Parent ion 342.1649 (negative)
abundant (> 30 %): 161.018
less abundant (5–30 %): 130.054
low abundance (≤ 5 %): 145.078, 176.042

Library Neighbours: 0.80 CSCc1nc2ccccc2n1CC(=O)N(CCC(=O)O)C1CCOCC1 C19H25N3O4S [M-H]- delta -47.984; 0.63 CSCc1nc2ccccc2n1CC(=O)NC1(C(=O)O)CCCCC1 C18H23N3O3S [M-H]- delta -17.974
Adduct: [M-H]-
Formula: C19H25N3OS
Fragments: 161.018 C8H5N2S-; 130.054 C8H6N2-
Smiles: C(=O)(Cn1c(CSC)nc2ccccc21)NCCC1=CCCCC1
Instrument: Bruker timsTOF Pro 2
Collision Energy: 60 eV
Ccs: 184.5
